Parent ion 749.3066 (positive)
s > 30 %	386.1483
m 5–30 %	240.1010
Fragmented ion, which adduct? [2M+Na]+
What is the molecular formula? C21H21N3O3
Putative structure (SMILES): CC1(C)Cc2cccc(NC(=O)CCn3cnc4ccccc4c3=O)c2O1
Instrument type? Bruker timsTOF Pro 2
Which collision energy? 60 eV
Collision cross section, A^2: 263.8
